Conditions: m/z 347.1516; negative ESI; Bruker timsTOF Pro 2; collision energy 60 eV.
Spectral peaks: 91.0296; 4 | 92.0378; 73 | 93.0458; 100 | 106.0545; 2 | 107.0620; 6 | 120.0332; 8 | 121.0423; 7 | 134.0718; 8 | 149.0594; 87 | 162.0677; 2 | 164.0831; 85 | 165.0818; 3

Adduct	[M-H]-
Neutral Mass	348.1586
Formula	C20H20N4O2
Groups	amide, urea, benzene ring, pyridine
Smiles	CN(C)C(=O)c1cc(NC(=O)NCc2ccc3ccccc3c2)ccn1
